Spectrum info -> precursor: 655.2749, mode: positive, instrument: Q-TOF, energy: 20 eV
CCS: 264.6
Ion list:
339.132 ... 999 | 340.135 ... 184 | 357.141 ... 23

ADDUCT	[2M+Na]+
FORMULA	C17H20N2O4
